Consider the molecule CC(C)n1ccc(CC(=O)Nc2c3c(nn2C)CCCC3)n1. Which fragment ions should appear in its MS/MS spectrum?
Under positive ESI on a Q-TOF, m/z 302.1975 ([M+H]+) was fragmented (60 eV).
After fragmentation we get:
[81.045,100] "C4H5N2+", [83.061,11] "C4H7N2+", [84.081,9], [93.045,8] "C5H5N2+", [94.066,14] "C6H8N+", [108.081,13] "C7H10N+", [109.064,15], [110.072,89] "C5H8N3+", [121.077,8] "C7H9N2+", [123.092,8] "C7H11N2+", [124.088,8] "C6H10N3+", [135.092,19] "C8H11N2+", [136.051,99] "C6H6N3O+", [137.095,16], [152.119,78] "C8H14N3+", [178.098,31] "C9H12N3O+"
Collision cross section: 175.7
